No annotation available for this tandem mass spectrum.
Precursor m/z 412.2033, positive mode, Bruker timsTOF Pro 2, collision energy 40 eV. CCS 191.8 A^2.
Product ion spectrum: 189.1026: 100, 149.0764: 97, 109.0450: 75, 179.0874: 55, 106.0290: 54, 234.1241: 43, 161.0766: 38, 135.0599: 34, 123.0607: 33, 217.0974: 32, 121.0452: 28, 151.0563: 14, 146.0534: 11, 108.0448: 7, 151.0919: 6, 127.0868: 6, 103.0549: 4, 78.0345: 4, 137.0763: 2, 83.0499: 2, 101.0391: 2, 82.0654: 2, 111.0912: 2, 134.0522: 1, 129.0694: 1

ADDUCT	[M+H]+
FORMULA	C23H26FN3O3
SMILES	O=C(NC1(c2ccc(F)cc2)CCOCC1)C1CCN(C(=O)c2cccnc2)CC1
